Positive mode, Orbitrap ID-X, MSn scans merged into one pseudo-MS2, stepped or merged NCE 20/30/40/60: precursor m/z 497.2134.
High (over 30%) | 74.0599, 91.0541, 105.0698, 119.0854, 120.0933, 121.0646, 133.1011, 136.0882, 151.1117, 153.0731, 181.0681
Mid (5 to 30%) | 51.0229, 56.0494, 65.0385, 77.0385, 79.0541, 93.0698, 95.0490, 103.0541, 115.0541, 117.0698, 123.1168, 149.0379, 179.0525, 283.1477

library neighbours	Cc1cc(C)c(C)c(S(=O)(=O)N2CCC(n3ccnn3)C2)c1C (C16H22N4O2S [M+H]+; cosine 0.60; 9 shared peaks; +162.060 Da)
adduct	[M+H]+
formula	C24H36N2O5S2
precursor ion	C24H37N2O5S2+
fragments	181.0681 C10H13OS+, 133.1011 C10H13+, 120.0933 C9H12+
diagnostic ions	77.0385 = phenyl
smiles	c1(C)cc(C)c(C)c(S(=O)(=O)NCCN(CCO)S(=O)(=O)c2c(C)c(C)cc(C)c2C)c1C
